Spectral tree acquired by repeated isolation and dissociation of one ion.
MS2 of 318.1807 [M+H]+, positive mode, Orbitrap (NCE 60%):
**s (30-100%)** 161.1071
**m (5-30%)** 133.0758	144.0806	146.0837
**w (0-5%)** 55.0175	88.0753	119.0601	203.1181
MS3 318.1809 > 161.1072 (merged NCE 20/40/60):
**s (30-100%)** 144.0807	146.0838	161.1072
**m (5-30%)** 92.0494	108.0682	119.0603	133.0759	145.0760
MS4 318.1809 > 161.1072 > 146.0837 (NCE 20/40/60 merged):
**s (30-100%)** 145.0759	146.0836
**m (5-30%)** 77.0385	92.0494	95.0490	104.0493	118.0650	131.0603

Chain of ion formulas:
C17H24N3O3+ -(C7H11NO3)-> C10H13N2+ -(CH3)-> C9H10N2+
1. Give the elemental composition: C17H23N3O3
2. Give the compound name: 3,3-dimethyl-1-[3-(4-morpholinyl)-3-oxopropyl]-3,4-dihydro-2(1H)-quinoxalinone
3. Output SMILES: CC1(C)Nc2ccccc2N(CCC(=O)N2CCOCC2)C1=O
